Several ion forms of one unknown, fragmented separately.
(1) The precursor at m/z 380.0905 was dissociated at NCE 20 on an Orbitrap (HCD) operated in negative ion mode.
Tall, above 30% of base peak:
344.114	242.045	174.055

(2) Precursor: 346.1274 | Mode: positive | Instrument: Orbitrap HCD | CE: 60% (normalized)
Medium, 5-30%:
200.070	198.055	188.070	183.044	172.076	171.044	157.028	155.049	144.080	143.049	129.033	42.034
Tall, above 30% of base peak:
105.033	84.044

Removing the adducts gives 345.1211 from 380.0905 as [M+Cl]-; 345.1201 from 346.1274 as [M+H]+.
What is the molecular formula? C18H19NO6. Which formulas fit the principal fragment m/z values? from the [M+Cl]- precursor, 344.114 C18H18NO6-, 242.045 C13H8NO4-. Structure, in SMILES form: CC1=C(C(=O)OCC2CCCO2)C2(O)C(=O)c3ccccc3C2(O)N1.
